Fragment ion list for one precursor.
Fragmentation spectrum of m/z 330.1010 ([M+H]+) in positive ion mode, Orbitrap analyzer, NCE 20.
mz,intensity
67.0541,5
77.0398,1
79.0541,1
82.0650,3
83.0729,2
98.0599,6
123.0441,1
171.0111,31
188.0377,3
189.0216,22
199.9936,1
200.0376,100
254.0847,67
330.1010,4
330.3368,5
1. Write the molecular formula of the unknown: C14H19NO6S
2. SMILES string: COc1ccccc1S(=O)(=O)N1CCC(OCC(=O)O)CC1
